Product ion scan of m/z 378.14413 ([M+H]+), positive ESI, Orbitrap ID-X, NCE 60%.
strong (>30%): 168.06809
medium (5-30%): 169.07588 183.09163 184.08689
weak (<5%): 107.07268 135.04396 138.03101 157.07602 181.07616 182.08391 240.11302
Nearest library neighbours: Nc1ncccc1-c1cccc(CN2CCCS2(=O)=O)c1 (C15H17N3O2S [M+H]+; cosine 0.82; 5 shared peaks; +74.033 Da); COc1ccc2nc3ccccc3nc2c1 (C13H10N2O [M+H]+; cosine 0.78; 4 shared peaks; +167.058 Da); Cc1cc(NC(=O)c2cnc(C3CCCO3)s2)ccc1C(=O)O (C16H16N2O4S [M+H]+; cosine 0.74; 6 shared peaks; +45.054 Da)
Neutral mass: 377.1376
Write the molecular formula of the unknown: C21H19N3O4
Degrees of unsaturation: 14
What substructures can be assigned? amide; benzene ring; pyridine
Can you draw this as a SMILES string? CC(Oc1ccc2c(c1)OCO2)C(=O)NCc1cccnc1-c1ccncc1
Title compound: N-([2,4'-bipyridin]-3-ylmethyl)-2-(benzo[d][1,3]dioxol-5-yloxy)propanamide
